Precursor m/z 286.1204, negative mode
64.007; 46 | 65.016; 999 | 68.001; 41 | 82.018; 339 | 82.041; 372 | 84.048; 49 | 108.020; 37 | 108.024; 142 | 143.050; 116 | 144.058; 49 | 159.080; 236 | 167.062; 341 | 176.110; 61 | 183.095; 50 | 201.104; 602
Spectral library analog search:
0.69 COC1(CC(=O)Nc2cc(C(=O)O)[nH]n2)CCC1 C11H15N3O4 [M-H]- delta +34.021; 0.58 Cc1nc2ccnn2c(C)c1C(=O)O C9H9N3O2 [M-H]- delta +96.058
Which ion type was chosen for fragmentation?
[M-H]-
Formulas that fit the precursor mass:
C15H17N3O3 (+2.4 ppm), C14H22ClNO3 (-4.0 ppm), C9H19F2N3O5 (-5.6 ppm); 27 CHNOPSFCl formulas within 10 ppm
What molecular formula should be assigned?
C15H17N3O3
Substance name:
5-[3-(2-methylphenyl)butanamido]-1H-pyrazole-3-carboxylic acid
Structure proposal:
Cc1ccccc1C(C)CC(=O)Nc1cc(C(=O)O)n[nH]1
Instrument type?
Bruker timsTOF Pro 2
Which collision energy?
60 eV
Collision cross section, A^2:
170.3
